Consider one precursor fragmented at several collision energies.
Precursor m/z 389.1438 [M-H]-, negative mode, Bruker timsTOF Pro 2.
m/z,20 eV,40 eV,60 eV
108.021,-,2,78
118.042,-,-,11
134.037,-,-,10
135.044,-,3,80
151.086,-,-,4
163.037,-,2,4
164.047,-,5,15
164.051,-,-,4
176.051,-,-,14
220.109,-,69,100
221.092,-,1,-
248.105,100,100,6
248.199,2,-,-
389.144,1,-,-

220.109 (C11H14N3O2-) becomes the base peak at high energy, while 248.105 (C12H14N3O3-) holds that role at low energy.
For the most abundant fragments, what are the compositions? 248.105 C12H14N3O3-; 220.109 C11H14N3O2-; 164.047 C7H6N3O2-; 118.042 C6H4N3-
Formula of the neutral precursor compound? C19H20F2N4O3
Give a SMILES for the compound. O=C(Nc1cnn(CC2CCCO2)c1)C1CC(=O)N(c2ccc(F)cc2F)C1
Identified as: 1-(2,4-difluorophenyl)-5-oxo-N-{1-[(oxolan-2-yl)methyl]-1H-pyrazol-4-yl}pyrrolidine-3-carboxamide
